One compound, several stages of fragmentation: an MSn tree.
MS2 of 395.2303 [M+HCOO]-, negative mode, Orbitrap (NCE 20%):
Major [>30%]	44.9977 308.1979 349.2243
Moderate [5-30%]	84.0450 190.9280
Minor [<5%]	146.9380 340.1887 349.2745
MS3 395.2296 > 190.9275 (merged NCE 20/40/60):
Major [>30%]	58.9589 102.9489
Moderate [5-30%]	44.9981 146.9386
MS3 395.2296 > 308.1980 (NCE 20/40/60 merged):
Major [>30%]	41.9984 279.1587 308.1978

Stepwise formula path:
C19H31N4O5- -(C3H5NO2)-> C16H26N3O3-
- Which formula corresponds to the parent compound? C18H30N4O3
- Structure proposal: CCc1onc(C)c1NC(=O)NCC1(N2CCOCC2)CCCCC1
